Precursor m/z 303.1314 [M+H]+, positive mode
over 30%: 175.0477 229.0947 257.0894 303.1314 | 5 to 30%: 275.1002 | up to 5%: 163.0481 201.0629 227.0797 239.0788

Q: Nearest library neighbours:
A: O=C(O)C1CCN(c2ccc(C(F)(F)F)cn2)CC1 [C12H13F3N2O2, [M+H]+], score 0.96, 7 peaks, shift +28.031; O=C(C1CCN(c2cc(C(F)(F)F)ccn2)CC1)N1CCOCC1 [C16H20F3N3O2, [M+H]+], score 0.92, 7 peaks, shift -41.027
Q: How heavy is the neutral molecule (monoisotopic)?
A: 302.1242
Q: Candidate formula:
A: C14H17F3N2O2
Q: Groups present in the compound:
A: ester; pyridine; piperidine; trifluoromethyl
Q: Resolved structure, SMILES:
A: CCOC(=O)C1CCN(c2ccc(C(F)(F)F)cn2)CC1
Q: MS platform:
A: Orbitrap ID-X
Q: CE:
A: NCE 30%
